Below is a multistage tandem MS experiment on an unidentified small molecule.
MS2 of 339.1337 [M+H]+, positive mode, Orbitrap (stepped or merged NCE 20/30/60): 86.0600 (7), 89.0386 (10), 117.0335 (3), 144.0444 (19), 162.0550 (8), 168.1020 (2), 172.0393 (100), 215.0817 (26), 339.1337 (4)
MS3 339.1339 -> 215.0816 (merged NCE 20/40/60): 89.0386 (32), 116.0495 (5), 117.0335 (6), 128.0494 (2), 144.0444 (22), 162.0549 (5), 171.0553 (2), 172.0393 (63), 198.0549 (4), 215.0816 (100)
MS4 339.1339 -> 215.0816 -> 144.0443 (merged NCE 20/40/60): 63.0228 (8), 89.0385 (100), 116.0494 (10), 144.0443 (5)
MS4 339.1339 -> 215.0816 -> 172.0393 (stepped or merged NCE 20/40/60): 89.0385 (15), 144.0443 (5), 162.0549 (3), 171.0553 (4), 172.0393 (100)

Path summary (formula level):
C19H19N2O4+ -(C7H8O2)-> C12H11N2O2+ -(C3H5NO)-> C9H6NO+
C19H19N2O4+ -(C7H8O2)-> C12H11N2O2+ -(C2H5N)-> C10H6NO2+
{"formula": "C19H18N2O4", "smiles": "Cc1ccc(C2COCCN2C(=O)c2c[nH]c(=O)c3ccccc23)o1"}
